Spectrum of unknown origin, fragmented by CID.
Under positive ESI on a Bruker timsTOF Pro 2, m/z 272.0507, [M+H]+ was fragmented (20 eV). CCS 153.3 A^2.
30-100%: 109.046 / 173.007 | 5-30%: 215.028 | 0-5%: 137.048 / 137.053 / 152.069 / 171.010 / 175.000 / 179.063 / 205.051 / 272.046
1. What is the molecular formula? C10H10FN3O3S
2. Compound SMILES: Cc1nonc1NS(=O)(=O)c1cccc(F)c1C
3. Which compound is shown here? 3-fluoro-2-methyl-N-(4-methyl-1,2,5-oxadiazol-3-yl)benzene-1-sulfonamide
